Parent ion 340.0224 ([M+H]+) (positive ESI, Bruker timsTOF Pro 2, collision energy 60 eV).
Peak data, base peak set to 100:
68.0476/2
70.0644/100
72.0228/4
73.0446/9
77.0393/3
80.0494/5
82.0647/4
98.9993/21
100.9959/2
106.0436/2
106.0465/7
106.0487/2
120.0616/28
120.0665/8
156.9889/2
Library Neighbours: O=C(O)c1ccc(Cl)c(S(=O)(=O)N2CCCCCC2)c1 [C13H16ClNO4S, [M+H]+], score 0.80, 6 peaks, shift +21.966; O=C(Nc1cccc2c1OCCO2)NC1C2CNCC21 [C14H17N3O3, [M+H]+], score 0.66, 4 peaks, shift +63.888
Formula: C12H12ClF2NO4S
Fragments: 120.0616 C5H8F2N+, 106.0465 C4H6F2N+, 70.0644 C4H8N+
Smiles: FC(F)CN(C1CC1)S(=O)(=O)c1cc(Cl)cc(C(=O)O)c1
